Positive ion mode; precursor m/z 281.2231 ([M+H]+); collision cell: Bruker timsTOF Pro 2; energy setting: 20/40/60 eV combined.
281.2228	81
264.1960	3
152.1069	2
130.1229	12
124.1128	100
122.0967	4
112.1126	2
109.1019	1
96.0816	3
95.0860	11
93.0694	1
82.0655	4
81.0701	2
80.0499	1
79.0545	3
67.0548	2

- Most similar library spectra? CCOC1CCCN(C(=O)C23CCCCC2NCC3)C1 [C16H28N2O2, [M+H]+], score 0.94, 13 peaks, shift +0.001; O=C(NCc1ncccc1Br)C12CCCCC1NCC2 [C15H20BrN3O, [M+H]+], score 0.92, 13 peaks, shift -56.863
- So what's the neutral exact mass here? 280.2151
- Formula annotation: C16H28N2O2
- Which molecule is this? rac-2-{1-[(3aR,7aS)-octahydro-1H-indole-3a-carbonyl]piperidin-4-yl}ethan-1-ol
- Tentative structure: O=C(N1CCC(CCO)CC1)C12CCCCC1NCC2
